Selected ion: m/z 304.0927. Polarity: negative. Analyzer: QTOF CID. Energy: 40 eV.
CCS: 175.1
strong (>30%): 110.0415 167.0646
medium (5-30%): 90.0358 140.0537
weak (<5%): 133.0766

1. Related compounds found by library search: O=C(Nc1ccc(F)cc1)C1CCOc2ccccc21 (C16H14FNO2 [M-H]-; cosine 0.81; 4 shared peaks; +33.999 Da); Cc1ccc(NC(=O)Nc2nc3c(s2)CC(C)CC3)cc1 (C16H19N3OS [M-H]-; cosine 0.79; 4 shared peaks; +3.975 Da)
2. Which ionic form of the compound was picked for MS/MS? [M-H]-
3. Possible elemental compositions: C15H16FN3OS (+0.5 ppm), C8H20ClN3O7 (+3.3 ppm), C7H17F2N5O4S (+10.0 ppm); 46 CHNOPSFCl formulas within 10 ppm
4. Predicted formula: C15H16FN3OS
5. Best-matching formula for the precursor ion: C15H15FN3OS-
6. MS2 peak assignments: 167.0646 C8H11N2S-; 140.0537 C7H10NS-; 110.0415 C6H5FN-
7. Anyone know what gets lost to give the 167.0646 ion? C7H4FNO
8. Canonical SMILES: CC1CCc2nc(NC(=O)Nc3ccccc3F)sc2C1
9. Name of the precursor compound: 1-(2-fluorophenyl)-3-(6-methyl-4,5,6,7-tetrahydro-1,3-benzothiazol-2-yl)urea
